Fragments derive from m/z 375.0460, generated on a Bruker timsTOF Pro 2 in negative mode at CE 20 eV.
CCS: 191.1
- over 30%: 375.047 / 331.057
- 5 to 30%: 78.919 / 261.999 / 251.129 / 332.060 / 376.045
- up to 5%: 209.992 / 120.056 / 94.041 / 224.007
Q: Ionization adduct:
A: [M-H]-
Q: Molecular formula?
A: C16H17BrN4O2
Q: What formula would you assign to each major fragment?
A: 331.057 C15H16BrN4-, 251.129 C15H15N4-, 209.992 C9H9BrN-, 120.056 C6H6N3-, 78.919 Br-
Q: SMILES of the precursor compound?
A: O=C(O)c1ccc(CN2CCN(c3cnccn3)CC2)c(Br)c1
